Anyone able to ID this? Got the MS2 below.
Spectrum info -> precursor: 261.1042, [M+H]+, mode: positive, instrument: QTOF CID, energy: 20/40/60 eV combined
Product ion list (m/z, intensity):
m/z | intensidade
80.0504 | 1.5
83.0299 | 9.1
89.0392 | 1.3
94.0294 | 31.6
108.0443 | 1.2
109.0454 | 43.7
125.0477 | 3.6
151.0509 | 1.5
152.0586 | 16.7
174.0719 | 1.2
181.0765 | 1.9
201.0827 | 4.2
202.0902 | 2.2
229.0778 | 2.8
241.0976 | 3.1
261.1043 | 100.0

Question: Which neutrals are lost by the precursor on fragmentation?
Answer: FH (hydrogen fluoride) to 241.0976
Question: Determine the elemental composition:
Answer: C14H13FN2O2
Question: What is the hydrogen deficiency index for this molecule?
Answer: 9
Question: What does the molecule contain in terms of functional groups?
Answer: ester, methoxy, aniline nitrogen, benzene ring, pyridine, aryl fluoride
Question: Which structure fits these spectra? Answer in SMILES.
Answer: COC(=O)c1cncc(NCc2ccc(F)cc2)c1
